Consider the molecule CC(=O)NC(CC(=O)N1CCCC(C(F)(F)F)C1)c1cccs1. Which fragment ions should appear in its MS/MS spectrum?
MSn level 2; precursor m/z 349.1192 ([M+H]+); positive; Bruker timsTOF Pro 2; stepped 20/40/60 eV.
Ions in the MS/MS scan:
high [over 30%]	180.0638 [C7H9F3NO+]
mid [5 to 30%]	77.0198 [C3H3F2+], 97.0450 [C6H6F+], 112.0219 [C5H6NS+], 117.0514 [C6H7F2+], 137.0061, 137.0579 [C6H8F3+], 152.0686 [C6H9F3N+], 154.0842 [C6H11F3N+], 196.0434 [C9H10NO2S+], 290.0826 [C13H15F3NOS+]
CCS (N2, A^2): 173.8
